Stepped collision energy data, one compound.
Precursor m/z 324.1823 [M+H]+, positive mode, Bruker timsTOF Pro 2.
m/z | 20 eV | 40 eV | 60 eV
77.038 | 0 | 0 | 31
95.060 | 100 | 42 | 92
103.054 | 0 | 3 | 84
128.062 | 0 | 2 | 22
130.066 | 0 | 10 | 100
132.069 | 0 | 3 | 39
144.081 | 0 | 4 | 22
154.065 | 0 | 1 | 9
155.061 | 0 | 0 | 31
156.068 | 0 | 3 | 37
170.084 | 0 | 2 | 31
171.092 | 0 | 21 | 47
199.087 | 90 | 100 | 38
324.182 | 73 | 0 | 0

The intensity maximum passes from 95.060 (C5H7N2+) at low energy to 130.066 (C9H8N+) at high energy.
Give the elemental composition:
C18H21N5O
Annotation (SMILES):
CN(Cc1nccn1C)C(=O)c1ccc(-n2nc(C)cc2C)cc1
